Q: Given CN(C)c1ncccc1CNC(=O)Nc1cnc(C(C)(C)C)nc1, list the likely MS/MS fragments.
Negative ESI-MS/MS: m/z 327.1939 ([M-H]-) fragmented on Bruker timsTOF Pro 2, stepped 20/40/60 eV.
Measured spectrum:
150.104:999 135.080:161 327.195:103 134.073:65
